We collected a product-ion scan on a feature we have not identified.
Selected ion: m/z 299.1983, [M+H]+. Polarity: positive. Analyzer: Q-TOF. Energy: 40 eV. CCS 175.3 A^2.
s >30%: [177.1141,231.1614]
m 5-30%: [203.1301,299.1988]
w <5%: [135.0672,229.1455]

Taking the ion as [M+H]+, the neutral mass is 299.1983 - 1.0073 = 298.1910 Da.
Formula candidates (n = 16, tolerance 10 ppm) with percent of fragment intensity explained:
C16H22N6 +1.4 ppm, 100%
C13H23FN6O -2.4 ppm, 54%
C9H27N6O3P +9.4 ppm, 45%
C13H26N6S -9.9 ppm, 54%
The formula C16H22N6 best accounts for the observed fragments, at +1.4 ppm and RDBE 9.
My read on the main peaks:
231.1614 C13H19N4+, loss of C3H4N2
203.1301 C11H15N4+, loss of C5H8N2
177.1141 C9H13N4+, loss of C7H10N2
Final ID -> c1cnn(C2CCN(c3cc(N4CCCC4)ncn3)CC2)c1 | C16H22N6
